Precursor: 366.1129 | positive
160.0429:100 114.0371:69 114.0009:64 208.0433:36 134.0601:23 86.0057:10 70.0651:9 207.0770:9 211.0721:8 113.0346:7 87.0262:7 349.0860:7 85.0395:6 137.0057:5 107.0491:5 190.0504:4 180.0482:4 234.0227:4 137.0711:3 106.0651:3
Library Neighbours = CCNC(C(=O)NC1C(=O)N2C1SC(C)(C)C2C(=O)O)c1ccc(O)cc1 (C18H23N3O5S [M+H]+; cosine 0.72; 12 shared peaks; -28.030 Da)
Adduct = [M+H]+
Formula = C16H19N3O5S
Np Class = Amino acids and Peptides / β-lactams
Name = amoxicillin
Smiles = OC(=O)C1N2C(=O)C(NC(=O)C(N)c3ccc(O)cc3)C2SC1(C)C
Reported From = Podophyllum peltatum, Arundo donax
Instrument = Orbitrap ID-X
Collision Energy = stepped or merged NCE 15/20/60
